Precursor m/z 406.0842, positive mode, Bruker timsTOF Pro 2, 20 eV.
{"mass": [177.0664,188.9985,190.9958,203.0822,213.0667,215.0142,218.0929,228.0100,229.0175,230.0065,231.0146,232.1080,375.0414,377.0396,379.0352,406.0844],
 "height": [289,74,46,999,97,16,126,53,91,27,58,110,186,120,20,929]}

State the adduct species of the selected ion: [M+H]+
Neutral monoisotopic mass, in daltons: 405.0759
What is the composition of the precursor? C18H18Cl2N5O2+
Main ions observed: 375.0414 C17H13Cl2N4O2+; 232.1080 C12H14N3O2+; 218.0929 C11H12N3O2+; 203.0822 C11H11N2O2+; 177.0664 C9H9N2O2+
Formula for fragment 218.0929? C11H12N3O2+
Identify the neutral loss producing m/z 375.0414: CH5N
Formula: C18H17Cl2N5O2
Calculate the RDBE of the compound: 12
functional_groups: amide; pyridine; piperazine; aryl chloride
Best-matching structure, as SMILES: Cc1cc(C(=O)N2CCN(c3ncc(Cl)cc3Cl)CC2)c2c(C)noc2n1
